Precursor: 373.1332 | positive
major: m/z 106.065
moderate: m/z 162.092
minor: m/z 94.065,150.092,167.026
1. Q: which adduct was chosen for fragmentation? [M+H]+
2. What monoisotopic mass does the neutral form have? 372.1241
3. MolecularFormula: C20H21ClN2O3
4. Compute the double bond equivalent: 11
5. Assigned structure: CCNC(=O)c1ccc(CNC(=O)Cc2cc(Cl)cc3c2OCC3)cc1
6. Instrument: Bruker timsTOF Pro 2
7. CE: 40 eV
8. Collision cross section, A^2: 196.1
